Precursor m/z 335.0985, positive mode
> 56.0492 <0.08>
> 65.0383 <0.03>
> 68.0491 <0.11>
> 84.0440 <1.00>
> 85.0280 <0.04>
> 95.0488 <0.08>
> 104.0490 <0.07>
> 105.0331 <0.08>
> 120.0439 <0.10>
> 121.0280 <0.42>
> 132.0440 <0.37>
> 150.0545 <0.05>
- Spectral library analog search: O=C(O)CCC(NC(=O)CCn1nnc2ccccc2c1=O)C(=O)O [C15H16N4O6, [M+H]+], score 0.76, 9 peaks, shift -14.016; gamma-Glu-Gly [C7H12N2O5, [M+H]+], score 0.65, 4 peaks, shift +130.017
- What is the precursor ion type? [M+H]+
- Give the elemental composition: C14H14N4O6
- Which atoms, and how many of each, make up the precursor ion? C14H15N4O6+
- Which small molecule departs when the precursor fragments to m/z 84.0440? C10H9N3O5
- SMILES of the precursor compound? O=C(O)CCC(NC(=O)Cn1nnc2ccccc2c1=O)C(=O)O
- MS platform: Orbitrap ID-X
- Which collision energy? NCE 60%
